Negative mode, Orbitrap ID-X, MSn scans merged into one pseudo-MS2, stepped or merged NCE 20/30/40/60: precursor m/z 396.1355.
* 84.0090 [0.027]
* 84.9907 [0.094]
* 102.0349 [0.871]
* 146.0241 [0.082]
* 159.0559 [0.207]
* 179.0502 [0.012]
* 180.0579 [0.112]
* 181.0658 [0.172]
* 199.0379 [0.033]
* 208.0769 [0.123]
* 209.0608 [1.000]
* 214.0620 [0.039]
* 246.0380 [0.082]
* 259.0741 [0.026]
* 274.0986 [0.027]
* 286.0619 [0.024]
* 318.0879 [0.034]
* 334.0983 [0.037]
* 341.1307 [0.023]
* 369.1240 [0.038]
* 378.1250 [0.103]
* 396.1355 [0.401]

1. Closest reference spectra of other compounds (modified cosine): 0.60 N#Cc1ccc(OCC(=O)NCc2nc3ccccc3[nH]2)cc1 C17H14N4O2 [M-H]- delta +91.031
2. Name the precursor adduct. [M-H]-
3. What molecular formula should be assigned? C24H19N3O3
4. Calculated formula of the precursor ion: C24H18N3O3-
5. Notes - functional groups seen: amide; ketone; benzene ring
6. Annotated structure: Cn1nc(CNC(=O)c2ccccc2C(=O)c2ccccc2)c2ccccc2c1=O
